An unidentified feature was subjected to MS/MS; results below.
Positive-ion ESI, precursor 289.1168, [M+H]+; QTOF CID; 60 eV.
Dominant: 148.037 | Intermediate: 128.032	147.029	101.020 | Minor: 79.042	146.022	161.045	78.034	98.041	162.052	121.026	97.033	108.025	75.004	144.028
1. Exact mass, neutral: 288.1086
2. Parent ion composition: C13H16F3N2O2+
3. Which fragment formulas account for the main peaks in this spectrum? 148.037 C6H5F3N+; 147.029 C6H4F3N+; 146.022 C6H3F3N+; 79.042 C5H5N+
4. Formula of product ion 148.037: C6H5F3N+
5. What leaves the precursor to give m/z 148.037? C7H11NO2
6. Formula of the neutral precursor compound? C13H15F3N2O2
7. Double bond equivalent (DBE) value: 6
8. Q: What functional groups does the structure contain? amide; pyridine; morpholine; trifluoromethyl
9. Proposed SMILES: CC1(C)CN(C(=O)c2ccncc2C(F)(F)F)CCO1
